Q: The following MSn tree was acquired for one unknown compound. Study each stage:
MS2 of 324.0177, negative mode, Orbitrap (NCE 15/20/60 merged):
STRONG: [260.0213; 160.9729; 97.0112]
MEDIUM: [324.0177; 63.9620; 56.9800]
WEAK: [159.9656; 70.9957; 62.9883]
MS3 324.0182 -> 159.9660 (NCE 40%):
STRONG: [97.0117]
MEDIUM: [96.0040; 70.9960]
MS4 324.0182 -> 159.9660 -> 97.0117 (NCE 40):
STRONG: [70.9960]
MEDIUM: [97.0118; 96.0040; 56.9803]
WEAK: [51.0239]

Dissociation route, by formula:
C11H12F2NO4S2- -(C6H8F2NO2)-> C5H4O2S2-
adduct: [M-H]-
formula: C11H13F2NO4S2
smiles: Cc1ccsc1S(=O)(=O)N1CCC(C(=O)O)C(F)(F)C1
